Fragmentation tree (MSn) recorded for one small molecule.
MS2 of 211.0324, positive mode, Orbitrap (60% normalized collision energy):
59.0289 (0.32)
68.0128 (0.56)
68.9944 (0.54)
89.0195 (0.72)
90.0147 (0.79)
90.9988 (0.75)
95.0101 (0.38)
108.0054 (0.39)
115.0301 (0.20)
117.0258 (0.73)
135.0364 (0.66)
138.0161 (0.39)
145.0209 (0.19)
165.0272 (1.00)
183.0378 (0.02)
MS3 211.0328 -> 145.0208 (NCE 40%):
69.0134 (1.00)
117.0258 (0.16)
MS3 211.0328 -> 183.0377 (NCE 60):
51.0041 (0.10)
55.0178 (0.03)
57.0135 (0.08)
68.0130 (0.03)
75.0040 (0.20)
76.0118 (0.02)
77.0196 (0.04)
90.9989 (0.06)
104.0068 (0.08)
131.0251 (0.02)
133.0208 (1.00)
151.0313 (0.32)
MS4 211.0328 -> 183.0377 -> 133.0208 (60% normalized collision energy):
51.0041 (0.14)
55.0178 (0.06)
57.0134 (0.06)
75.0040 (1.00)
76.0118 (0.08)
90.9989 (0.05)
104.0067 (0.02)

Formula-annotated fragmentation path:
C6H6F3N2O3+ -(CH3FO2)-> C5H3F2N2O+
C6H6F3N2O3+ -(CO)-> C5H6F3N2O2+ -(CH3FO)-> C4H3F2N2O+
- How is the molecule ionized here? [M+H]+
- What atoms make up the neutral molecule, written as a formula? C6H5F3N2O3
- Structure, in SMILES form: O=C(O)CN1N=C(C(F)(F)F)CC1=O
- What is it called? 2-[5-oxo-3-(trifluoromethyl)-4,5-dihydro-1H-pyrazol-1-yl]acetic acid
